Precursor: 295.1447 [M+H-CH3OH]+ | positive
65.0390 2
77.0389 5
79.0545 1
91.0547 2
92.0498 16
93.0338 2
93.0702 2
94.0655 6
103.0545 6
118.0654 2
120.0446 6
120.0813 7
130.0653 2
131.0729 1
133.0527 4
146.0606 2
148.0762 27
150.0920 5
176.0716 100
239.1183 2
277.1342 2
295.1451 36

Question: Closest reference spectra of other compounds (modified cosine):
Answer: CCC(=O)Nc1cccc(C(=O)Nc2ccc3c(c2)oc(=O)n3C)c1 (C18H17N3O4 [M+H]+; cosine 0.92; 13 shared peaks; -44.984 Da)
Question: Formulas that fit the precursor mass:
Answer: C19H22N2O3 (+1.8 ppm), C17H27O4P (-3.2 ppm), C10H27N6O2PS (-5.3 ppm), C13H27ClN2O5 (+8.5 ppm), C12H27N2O6P (+9.1 ppm); 38 CHNOPSFCl formulas within 10 ppm
Question: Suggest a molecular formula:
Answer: C19H22N2O3
Question: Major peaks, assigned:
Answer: 176.0716 C10H10NO2+; 150.0920 C9H12NO+; 148.0762 C9H10NO+; 120.0813 C8H10N+; 120.0446 C7H6NO+; 103.0545 C8H7+; 94.0655 C6H8N+; 92.0498 C6H6N+
Question: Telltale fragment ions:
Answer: 91.0547 = benzyl/tropylium, 77.0389 = phenyl
Question: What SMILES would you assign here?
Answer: CCC(=O)Nc1cccc(C(=O)Nc2cccc(C(C)OC)c2)c1
Question: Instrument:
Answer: Bruker timsTOF Pro 2
Question: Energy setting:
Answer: 20/40/60 eV combined
Question: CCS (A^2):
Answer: 177.5
